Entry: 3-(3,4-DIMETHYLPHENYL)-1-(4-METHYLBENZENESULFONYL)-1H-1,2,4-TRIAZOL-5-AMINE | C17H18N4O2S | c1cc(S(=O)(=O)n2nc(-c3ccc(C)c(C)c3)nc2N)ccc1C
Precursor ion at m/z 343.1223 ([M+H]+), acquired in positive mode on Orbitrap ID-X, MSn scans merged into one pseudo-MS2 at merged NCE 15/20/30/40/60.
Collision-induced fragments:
43.029 5
57.032 5
65.038 6
91.054 34
109.064 13
119.060 21
131.060 5
132.081 28
145.076 8
155.016 7
188.105 61
343.122 100
